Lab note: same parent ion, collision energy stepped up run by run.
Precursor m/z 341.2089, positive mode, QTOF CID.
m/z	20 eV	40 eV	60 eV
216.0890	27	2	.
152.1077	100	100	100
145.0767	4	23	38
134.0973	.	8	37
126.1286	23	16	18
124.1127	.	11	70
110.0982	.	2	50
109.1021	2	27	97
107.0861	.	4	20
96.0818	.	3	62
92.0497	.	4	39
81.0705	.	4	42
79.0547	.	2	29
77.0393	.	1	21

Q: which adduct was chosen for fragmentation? [M+H]+
Interpreted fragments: 216.0890 C10H10N5O+, 152.1077 C9H14NO+, 134.0973 C9H12N+, 126.1286 C8H16N+, 124.1127 C8H14N+, 110.0982 C7H12N+, 109.1021 C8H13+, 107.0861 C8H11+
So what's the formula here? C18H24N6O
Please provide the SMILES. CC(NC(=O)N1CCCC2CCCC21)c1nnnn1-c1ccccc1
